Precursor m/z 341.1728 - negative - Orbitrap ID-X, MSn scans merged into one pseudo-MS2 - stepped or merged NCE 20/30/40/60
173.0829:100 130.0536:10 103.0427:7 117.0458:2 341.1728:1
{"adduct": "[M-H]-", "formula": "C17H22N6O2", "fragments": "173.0829 C9H9N4-, 103.0427 C7H5N-", "smiles": "C1CCC(=O)N1CC(C)NC(=O)Nc1cccc(-c2n[nH]c(C)n2)c1"}
